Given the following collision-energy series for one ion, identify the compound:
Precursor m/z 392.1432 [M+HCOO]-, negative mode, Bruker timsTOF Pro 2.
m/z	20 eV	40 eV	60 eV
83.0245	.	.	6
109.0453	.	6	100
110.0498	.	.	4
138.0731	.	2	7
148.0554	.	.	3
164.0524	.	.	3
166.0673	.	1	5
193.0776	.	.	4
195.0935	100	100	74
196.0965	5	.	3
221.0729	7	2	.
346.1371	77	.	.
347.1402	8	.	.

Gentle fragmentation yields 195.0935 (C10H12FN2O-) as the main ion, while stronger fragmentation makes 109.0453 (C7H6F-) the main ion.
1. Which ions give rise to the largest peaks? 346.1371 C18H18F2N3O2-, 195.0935 C10H12FN2O-, 109.0453 C7H6F-
2. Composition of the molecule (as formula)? C18H19F2N3O2
3. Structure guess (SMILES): Cc1cc(CNC(=O)CNC(=O)NCc2ccc(F)cc2)ccc1F
